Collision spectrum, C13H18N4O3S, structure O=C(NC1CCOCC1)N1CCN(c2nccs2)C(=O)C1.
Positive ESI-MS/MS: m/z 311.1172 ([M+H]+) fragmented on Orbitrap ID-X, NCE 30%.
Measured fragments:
(56.0494 3.7) C3H6N+
(101.0167 7.7) C3H5N2S+
(127.0323 6.6) C5H7N2S+
(156.0588 100.0) C6H10N3S+
(182.0383 73.3) C7H8N3OS+
(184.0539 53.1) C7H10N3OS+
(210.0332 5.7) C8H8N3O2S+
(311.1173 5.6) C13H19N4O3S+
